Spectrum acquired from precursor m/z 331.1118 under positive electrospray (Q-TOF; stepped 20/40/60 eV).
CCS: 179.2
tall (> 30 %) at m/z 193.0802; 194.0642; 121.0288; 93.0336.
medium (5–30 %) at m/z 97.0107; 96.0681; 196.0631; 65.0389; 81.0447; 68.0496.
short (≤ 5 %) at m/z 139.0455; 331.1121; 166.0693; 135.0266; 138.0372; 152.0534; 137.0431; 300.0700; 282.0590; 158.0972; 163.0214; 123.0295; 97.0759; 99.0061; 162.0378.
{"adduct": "[M+H]+", "formula": "C17H18N2O3S", "fragments": "194.0642 C10H12NOS+; 193.0802 C10H13N2S+; 121.0288 C7H5O2+", "rdbe": "10", "smiles": "c1ccc(C2C(NC(=O)c3cccc(O)c3)CCC(=O)N2C)s1"}
